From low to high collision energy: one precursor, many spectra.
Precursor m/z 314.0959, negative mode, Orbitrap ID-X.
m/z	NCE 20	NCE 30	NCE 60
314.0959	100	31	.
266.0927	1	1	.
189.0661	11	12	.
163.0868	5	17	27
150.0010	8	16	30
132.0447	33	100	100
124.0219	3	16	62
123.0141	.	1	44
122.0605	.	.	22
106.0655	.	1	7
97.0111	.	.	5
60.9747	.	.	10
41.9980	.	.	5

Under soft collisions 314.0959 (C16H16N3O2S-) leads; under hard collisions 132.0447 (C8H6NO-) leads.
{"adduct": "[M-H]-", "fragments": "189.0661 C10H9N2O2-, 163.0868 C9H11N2O-, 150.0010 C7H4NOS-, 132.0447 C8H6NO-, 124.0219 C6H6NS-, 123.0141 C6H5NS-, 122.0605 C7H8NO-", "formula": "C16H17N3O2S", "smiles": "CNC(=O)Cc1ccc(NC(=O)c2cccnc2SC)cc1"}
